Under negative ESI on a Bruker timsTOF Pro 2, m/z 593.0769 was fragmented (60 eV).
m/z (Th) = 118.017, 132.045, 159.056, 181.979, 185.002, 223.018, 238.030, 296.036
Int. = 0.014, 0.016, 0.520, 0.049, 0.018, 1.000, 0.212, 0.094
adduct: [2M-H]-
neutral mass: 297.0419
formula: C11H11N3O5S
name: 2-{3-cyclopropyl-[1,2]oxazolo[5,4-b]pyridine-5-sulfonamido}acetic acid
smiles: O=C(O)CNS(=O)(=O)c1cnc2onc(C3CC3)c2c1
